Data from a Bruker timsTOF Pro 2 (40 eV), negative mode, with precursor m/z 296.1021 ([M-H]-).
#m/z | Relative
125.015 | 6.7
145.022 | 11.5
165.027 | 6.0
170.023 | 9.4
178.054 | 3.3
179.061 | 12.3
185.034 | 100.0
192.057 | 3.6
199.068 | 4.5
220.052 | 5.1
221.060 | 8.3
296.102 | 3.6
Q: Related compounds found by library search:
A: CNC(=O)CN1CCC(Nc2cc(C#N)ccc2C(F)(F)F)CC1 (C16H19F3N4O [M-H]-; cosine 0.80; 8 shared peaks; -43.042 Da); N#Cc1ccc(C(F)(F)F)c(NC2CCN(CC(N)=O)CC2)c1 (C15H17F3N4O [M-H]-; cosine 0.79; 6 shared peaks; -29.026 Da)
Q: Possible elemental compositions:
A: C14H14F3N3O (+1.6 ppm), C11H15F4N3O2 (-2.2 ppm), C10H21FN3O2PS (+5.9 ppm), C9H15N9OS (-8.9 ppm); 33 CHNOPSFCl formulas within 10 ppm
Q: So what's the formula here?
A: C14H14F3N3O
Q: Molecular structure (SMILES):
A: CN1CC(Nc2cc(C#N)ccc2C(F)(F)F)CCC1=O
